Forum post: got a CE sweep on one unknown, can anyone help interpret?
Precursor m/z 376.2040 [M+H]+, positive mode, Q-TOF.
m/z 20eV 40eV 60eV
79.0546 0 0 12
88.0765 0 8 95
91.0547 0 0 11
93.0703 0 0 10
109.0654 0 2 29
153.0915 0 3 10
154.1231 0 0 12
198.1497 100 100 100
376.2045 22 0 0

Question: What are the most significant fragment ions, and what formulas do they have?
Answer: 198.1497 C11H20NO2+; 154.1231 C9H16NO+; 93.0703 C7H9+; 91.0547 C7H7+; 88.0765 C4H10NO+; 79.0546 C6H7+
Question: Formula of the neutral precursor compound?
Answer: C20H26FN3O3
Question: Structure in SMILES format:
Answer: Cc1cc(-c2noc(CN3CC4(CCOCC4)CCC3CO)n2)ccc1F
